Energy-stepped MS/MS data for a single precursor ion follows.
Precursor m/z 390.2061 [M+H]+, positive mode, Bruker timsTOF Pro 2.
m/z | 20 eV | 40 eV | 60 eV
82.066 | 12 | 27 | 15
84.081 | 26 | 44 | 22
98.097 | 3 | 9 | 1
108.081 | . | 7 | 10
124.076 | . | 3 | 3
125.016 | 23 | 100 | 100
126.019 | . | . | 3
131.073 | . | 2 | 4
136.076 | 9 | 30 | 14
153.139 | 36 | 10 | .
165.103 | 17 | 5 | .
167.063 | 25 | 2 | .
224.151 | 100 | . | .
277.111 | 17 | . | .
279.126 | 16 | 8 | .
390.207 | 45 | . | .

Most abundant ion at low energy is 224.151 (C10H18N5O+); at high energy it is 125.016 (C7H6Cl+).
{"fragments": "224.151 C10H18N5O+, 167.063 C10H12Cl+, 125.016 C7H6Cl+, 84.081 C5H10N+, 82.066 C5H8N+", "formula": "C20H28ClN5O", "smiles": "N1CCC(n2nnc(C(=O)N(C)C(c3ccccc3Cl)C(C)C)c2C)CC1"}
